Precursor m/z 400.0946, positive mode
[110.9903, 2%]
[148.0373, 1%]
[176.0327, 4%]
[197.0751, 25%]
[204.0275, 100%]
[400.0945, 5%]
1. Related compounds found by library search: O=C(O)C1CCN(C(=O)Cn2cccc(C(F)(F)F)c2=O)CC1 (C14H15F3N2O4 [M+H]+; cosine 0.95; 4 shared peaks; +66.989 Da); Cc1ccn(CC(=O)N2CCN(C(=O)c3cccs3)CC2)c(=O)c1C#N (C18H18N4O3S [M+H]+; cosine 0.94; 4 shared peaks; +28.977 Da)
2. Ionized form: [M+H]+
3. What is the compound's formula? C17H16F3N3O3S
4. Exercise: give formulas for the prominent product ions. 176.0327 C7H5F3NO+
5. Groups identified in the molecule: amide; pyridine; piperazine; thiophene; trifluoromethyl
6. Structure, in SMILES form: O=C(Cn1cc(C(F)(F)F)ccc1=O)N1CCN(C(=O)c2cccs2)CC1
7. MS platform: Bruker timsTOF Pro 2
8. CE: 20 eV
9. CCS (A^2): 179.2
